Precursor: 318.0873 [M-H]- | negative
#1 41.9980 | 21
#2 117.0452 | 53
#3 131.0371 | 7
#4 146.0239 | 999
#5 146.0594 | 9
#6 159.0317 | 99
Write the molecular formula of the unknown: C18H13N3O3. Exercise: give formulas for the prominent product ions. 159.0317 C9H5NO2-, 146.0239 C8H4NO2-, 117.0452 C7H5N2-. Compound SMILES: CC(C(=O)Nc1ccccc1C#N)N1C(=O)c2ccccc2C1=O. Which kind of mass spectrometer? Orbitrap ID-X. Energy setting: NCE 60%.
